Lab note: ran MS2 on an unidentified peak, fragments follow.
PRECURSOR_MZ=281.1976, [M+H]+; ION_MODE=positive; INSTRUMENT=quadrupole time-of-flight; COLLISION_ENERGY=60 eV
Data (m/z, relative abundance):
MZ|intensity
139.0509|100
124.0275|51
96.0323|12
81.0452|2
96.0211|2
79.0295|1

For [M+H]+ the neutral molecule weighs 281.1976 - 1.0073 = 280.1903.
formula_candidates=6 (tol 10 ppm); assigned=C14H24N4O2; error=+1.4 ppm; rdbe=5
Reading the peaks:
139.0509 C6H7N2O2+, loss of C8H18N2
124.0275 C5H4N2O2+, loss of C9H21N2
96.0323 C4H4N2O+, loss of C10H21N2O
Bond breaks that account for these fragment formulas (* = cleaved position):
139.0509 *C(=O)c1cc(OC)n(C)n1
Answer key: 1-(5-methoxy-1-methyl-1H-pyrazole-3-carbonyl)-N,N-dimethylazepan-4-amine (C14H24N4O2); SMILES COc1cc(C(=O)N2CCCC(N(C)C)CC2)nn1C
